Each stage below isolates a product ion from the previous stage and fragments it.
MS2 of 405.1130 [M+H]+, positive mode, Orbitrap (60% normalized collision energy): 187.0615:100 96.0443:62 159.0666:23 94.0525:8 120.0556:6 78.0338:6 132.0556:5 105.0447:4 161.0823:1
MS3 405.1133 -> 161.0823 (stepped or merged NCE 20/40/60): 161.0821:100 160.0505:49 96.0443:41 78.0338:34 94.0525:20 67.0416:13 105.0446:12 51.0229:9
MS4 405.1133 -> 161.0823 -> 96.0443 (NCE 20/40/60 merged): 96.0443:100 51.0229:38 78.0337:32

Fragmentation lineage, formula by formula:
C20H17N6O2S+ -(C12H8N2O2S)-> C8H9N4+
{"formula": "C20H16N6O2S", "smiles": "Nc1c(C(=O)Nc2cccc(NC(=O)c3cccs3)c2)cnn1-c1ccccn1"}
